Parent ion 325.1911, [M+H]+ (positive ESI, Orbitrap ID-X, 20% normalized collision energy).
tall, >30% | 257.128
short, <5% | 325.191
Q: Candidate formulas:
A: C20H24N2O2 (+0.1 ppm), C10H22F2N8O2 (+1.4 ppm), C12H28N4O4S (+2.2 ppm), C15H27F3N2S (-2.7 ppm), C18H29O3P (-5.0 ppm); 14 CHNOPSFCl formulas within 5 ppm
Q: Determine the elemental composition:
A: C20H24N2O2
Q: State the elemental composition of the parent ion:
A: C20H25N2O2+
Q: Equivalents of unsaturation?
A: 10
Q: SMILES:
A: c1(N(CC)C(=O)c2ccnc(OC3CCCC3)c2)ccccc1C
Q: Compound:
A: 2-(cyclopentyloxy)-N-ethyl-N-(o-tolyl)isonicotinamide
